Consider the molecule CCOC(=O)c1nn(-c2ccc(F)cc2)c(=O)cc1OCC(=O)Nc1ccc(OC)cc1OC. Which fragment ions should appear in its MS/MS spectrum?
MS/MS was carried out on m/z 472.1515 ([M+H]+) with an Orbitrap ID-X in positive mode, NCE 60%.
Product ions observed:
strong (>30%): 110.0396 123.0348 163.0624 [C9H9NO2+]
medium (5-30%): 105.0695 113.0394 137.0594 [C8H9O2+] 148.0390 [C8H6NO2+] 151.0622 [C8H9NO2+] 162.0547 [C9H8NO2+] 164.0702 [C9H10NO2+] 166.0860 [C9H12NO2+] 251.0459 [C11H8FN2O4+]
